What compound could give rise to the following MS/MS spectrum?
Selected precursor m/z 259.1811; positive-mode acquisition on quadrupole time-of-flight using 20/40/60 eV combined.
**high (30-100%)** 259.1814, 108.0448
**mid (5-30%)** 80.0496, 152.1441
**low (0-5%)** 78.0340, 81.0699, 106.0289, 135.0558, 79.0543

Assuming [M+H]+, what neutral mass results? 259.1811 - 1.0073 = 258.1738 Da.
7 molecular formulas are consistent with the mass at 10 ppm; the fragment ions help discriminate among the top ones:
C13H23FN2O2 -2.1 ppm, 35%
C16H22N2O +2.4 ppm, 100%
C9H19FN8 +8.3 ppm, 85%
The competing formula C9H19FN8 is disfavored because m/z 152.1441, explained by C16H22N2O as C10H18N+, is not a subformula ion of it.
Taking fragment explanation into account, C16H22N2O ranks highest (+2.4 ppm; RDBE 7).
Diagnostic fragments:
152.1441 C10H18N+, loss of C6H5NO
108.0448 C6H6NO+, loss of C10H17N
80.0496 C5H6N+, loss of C11H17NO
78.0340 C5H4N+, loss of C11H19NO
Candidate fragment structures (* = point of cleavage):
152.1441 *N1CCC(CC2CCCC2)C1
108.0448 *C(=O)c1cccnc1
80.0496 *c1cccnc1
78.0340 *c1cccnc1
The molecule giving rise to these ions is O=C(c1cccnc1)N1CCC(CC2CCCC2)C1 (C16H22N2O).
The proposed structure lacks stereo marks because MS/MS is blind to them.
